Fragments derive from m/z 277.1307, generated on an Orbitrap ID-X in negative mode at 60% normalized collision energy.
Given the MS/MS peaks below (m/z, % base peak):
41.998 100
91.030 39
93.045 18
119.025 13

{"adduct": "[M-H]-", "formula": "C13H18N4O3", "smiles": "CN(CC1CCOC1)C(=O)Nc1cccc(C(N)=O)n1"}
